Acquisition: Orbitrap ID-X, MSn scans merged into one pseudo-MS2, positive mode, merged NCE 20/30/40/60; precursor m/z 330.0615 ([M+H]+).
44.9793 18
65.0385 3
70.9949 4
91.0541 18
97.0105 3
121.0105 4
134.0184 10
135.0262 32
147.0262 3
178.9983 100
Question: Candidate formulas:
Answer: C17H15NO2S2 (-0.6 ppm), C12H15F4NOS2 (+3.4 ppm), C11H21Cl2N3S2 (-3.6 ppm), C12H10F3N5OS (-4.8 ppm); 40 CHNOPSFCl formulas within 5 ppm
Question: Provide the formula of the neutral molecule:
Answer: C17H15NO2S2
Question: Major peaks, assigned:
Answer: 178.9983 C9H7S2+, 97.0105 C5H5S+, 91.0541 C7H7+
Question: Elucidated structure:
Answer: c1csc(C(NC(=O)c2ccc(OC)cc2)c2ccsc2)c1
